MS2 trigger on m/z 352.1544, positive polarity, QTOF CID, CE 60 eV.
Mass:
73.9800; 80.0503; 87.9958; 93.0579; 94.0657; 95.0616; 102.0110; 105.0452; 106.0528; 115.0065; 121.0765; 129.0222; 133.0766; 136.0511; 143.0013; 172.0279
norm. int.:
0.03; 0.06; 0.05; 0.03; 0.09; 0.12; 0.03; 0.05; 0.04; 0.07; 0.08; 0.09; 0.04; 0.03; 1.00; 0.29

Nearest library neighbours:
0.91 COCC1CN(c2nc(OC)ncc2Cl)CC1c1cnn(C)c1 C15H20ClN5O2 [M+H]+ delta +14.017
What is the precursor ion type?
[M+H]+
What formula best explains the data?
C16H22ClN5O2
What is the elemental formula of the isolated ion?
C16H23ClN5O2+
What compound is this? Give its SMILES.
CCOCC1CN(c2nc(OC)ncc2Cl)CC1c1cnn(C)c1
